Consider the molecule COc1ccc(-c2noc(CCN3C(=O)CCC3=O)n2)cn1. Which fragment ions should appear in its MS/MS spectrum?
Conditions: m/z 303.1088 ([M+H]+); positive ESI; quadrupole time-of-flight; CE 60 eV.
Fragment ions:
mass/charge & rel. int. \\
80.037 & 17 \\
92.037 & 13 \\
103.029 & 27 \\
107.048 & 18 \\
108.033 & 22 \\
119.025 & 18 \\
135.043 & 27 \\
135.056 & 85 \\
136.028 & 84 \\
150.067 & 15 \\
151.051 & 100 \\
204.077 & 14 \\
Ion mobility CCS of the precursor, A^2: 172.7
